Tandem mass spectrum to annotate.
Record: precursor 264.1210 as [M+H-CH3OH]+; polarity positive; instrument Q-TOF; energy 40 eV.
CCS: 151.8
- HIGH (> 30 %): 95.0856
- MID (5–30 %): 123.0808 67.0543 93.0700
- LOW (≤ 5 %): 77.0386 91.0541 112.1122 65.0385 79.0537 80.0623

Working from [M+H-CH3OH]+: M = 264.1210 + 31.0189 = 295.1399 Da.
Accurate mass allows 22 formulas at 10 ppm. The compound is C13H20F3NO3 (+1.4 ppm, 3 rings plus double bonds).
Which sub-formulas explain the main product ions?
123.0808 C8H11O+, loss of C4H6F3NO
95.0856 C7H11+, loss of C5H6F3NO2
93.0700 C7H9+, loss of C5H8F3NO2
77.0386 C6H5+, loss of C6H12F3NO2
67.0543 C5H7+, loss of C7H10F3NO2
Formula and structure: C13H20F3NO3; COC(=O)C1CCCCCC1NC(=O)CCC(F)(F)F
